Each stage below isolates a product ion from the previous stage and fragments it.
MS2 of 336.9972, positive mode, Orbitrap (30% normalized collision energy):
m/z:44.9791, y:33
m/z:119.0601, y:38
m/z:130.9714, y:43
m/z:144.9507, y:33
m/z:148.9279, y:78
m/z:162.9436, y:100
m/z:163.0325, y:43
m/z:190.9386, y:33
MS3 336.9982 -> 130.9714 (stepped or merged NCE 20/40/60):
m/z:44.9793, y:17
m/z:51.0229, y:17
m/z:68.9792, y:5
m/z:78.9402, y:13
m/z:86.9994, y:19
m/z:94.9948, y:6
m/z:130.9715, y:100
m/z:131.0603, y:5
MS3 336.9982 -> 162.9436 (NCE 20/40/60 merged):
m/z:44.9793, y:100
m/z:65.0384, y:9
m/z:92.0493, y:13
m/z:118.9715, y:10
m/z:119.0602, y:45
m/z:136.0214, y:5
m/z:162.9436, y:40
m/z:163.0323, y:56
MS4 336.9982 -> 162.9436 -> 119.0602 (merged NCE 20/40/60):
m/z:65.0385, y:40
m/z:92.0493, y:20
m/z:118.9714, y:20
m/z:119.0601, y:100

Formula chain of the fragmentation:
C13H10ClN4OS2+ -(C8H6N4OS)-> C5H4ClS+
C13H10ClN4OS2+ -(C8H6N4O)-> C5H4ClS2+
Question: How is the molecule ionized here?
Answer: [M+H]+
Question: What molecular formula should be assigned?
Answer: C13H9ClN4OS2
Question: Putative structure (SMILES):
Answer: O=C(CSc1nnnn1-c1ccccc1)c1ccc(Cl)s1
